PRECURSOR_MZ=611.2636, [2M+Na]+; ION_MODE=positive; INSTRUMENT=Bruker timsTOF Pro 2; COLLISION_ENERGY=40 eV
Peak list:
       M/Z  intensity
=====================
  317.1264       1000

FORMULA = C18H18N2O2
PRECURSOR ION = C36H36N4NaO4+
FRAGMENTS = 317.1264 C18H18N2NaO2+
